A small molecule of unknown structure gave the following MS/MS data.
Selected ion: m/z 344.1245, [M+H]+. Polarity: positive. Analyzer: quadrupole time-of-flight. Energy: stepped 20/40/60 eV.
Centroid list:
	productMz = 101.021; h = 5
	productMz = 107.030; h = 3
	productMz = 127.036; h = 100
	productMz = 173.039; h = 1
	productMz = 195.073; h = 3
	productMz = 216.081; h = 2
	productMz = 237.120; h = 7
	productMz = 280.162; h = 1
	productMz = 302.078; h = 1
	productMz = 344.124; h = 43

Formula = C15H19F2N3O2S
Smiles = CCN(Cc1ccc(F)c(F)c1)S(=O)(=O)c1cn(C(C)C)cn1
Name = N-[(3,4-difluorophenyl)methyl]-N-ethyl-1-(propan-2-yl)-1H-imidazole-4-sulfonamide
